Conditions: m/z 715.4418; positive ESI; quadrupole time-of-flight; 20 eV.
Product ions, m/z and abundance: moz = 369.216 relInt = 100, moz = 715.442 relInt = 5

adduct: [2M+Na]+
formula: C20H30N2O3
